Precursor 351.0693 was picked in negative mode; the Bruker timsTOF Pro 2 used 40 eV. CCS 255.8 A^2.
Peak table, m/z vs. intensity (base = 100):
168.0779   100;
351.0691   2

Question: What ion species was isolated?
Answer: [M-H]-
Question: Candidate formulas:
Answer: C15H17ClN4O2S (+1.4 ppm), C17H18Cl2N2O2 (+5.8 ppm), C13H16F3N2O4P (-9.7 ppm); 130 CHNOPSFCl formulas within 10 ppm
Question: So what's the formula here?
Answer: C15H17ClN4O2S
Question: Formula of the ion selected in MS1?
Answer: C15H16ClN4O2S-
Question: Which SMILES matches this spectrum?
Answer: CN1CCOC(C(=O)Nc2nnc(Cc3ccc(Cl)cc3)s2)C1
